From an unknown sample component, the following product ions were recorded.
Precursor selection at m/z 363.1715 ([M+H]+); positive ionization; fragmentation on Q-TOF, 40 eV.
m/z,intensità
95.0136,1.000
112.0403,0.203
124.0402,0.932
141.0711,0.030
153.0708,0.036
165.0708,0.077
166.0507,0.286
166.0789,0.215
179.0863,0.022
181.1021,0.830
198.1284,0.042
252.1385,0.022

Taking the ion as [M+H]+, the neutral mass is 363.1715 - 1.0073 = 362.1642 Da.
Against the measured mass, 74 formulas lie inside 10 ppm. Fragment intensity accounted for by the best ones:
C19H23FN2O4 +0.1 ppm, 100%
C12H23FN8O2S -1.8 ppm, 98%
C22H22N2O3 +3.3 ppm, 100%
C12H20F2N8O3 +4.4 ppm, 98%
Tie-break: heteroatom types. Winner C22H22N2O3 (+3.3 ppm, RDBE 13); runner-up C19H23FN2O4 needs more element kinds.
Identify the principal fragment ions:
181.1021 C14H13+, loss of C8H10N2O3
166.0789 C13H10+, loss of C9H13N2O3
166.0507 C8H8NO3+, loss of C14H15N
124.0402 C6H6NO2+, loss of C16H17NO
95.0136 C5H3O2+, loss of C17H20N2O
Structural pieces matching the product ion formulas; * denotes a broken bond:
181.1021 *CCCC(*)c1cccc2ccccc12
166.0789 *CCC(*)c1cccc2ccccc12
166.0507 *C(=O)CCNC(=O)c1ccco1
124.0402 *CNC(=O)c1ccco1
Correct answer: O=C(NCCC(=O)N1CCCC1c1cccc2ccccc12)c1ccco1 with formula C22H22N2O3
